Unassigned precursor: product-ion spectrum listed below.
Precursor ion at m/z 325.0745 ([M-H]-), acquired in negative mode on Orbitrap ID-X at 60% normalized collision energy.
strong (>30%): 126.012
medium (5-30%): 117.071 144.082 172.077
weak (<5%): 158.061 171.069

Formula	C18H15ClN2O2
Smiles	Cc1ccc(-c2cc(CC(=O)Nc3ccc(Cl)cc3)no2)cc1
